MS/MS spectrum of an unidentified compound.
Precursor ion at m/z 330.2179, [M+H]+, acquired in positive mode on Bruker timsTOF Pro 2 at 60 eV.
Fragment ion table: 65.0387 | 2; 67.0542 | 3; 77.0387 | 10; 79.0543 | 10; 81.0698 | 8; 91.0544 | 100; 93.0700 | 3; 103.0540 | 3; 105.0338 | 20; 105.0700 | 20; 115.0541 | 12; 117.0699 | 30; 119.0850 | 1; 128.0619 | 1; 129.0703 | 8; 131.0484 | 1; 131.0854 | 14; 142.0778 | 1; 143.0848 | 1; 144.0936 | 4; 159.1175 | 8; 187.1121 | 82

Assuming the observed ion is [M+H]+, M is 330.2179 - 1.0073 = 329.2106 Da.
Filtering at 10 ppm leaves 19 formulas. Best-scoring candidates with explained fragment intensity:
C19H27N3O2 +0.9 ppm, 100%
C14H28ClN7 +3.5 ppm, 75%
C12H24FN9O +5.6 ppm, 94%
C17H26F3N3 +8.3 ppm, 64%
C15H23N9 +9.1 ppm, 94%
C19H27N3O2 explains the most fragment signal, so it is taken as the formula (+0.9 ppm, 8 rings plus double bonds).
Identify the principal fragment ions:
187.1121 C13H15O+, loss of C6H13N3O
131.0854 C10H11+, loss of C9H17N3O2
117.0699 C9H9+, loss of C10H19N3O2
115.0541 C9H7+, loss of C10H21N3O2
105.0700 C8H9+, loss of C11H19N3O2
105.0338 C7H5O+, loss of C12H23N3O; benzoyl
91.0544 C7H7+, loss of C12H21N3O2; benzyl/tropylium
79.0543 C6H7+, loss of C13H21N3O2
77.0387 C6H5+, loss of C13H23N3O2; phenyl
Putative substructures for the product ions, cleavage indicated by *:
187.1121 *C(=O)c1ccc(C2CCCCC2)cc1
105.0338 *C(=O)c1ccc(*)cc1
79.0543 *c1ccc(*)cc1
77.0387 *c1ccc(*)cc1
Formula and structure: C19H27N3O2; c1cc(C(=O)NC2CCN(C(N)=O)CC2)ccc1C1CCCCC1
Be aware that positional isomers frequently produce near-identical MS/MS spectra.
